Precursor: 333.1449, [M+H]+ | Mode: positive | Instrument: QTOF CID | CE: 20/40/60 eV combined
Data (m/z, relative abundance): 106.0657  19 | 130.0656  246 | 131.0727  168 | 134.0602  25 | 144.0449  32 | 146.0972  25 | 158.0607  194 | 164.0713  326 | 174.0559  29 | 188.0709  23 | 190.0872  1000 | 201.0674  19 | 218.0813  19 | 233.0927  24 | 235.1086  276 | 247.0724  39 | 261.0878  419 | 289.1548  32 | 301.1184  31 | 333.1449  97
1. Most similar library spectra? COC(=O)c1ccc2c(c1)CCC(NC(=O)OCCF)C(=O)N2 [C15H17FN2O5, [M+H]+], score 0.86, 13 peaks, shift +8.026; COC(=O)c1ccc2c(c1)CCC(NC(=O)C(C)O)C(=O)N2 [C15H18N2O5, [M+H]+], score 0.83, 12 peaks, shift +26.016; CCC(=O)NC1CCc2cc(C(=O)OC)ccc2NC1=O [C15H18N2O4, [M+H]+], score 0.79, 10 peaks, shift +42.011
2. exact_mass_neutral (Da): 332.1372
3. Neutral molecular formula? C17H20N2O5
4. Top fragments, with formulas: 261.0878 C13H13N2O4+; 190.0872 C11H12NO2+; 164.0713 C9H10NO2+
5. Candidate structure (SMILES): COC(=O)c1ccc2c(c1)CCC(NC(=O)OCC1CC1)C(=O)N2
